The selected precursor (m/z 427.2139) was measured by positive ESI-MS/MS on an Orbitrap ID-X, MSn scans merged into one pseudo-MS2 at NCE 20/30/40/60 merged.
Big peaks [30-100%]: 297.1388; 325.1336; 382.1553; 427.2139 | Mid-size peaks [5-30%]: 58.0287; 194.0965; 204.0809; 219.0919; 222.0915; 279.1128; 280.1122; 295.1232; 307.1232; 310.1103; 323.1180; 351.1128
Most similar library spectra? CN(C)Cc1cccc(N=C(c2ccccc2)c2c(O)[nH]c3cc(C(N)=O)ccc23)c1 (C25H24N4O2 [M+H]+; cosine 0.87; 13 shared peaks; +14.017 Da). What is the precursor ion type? [M+H]+. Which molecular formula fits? C26H26N4O2. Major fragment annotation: 382.1553 C24H20N3O2+, 325.1336 C22H17N2O+, 297.1388 C21H17N2+. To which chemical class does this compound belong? Indoles and derivatives / Indolecarboxylic acids and derivatives. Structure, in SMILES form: CNC(=O)c1ccc2c(C(=Nc3cccc(CN(C)C)c3)c3ccccc3)c(O)[nH]c2c1. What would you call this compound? MEK inhibitor.
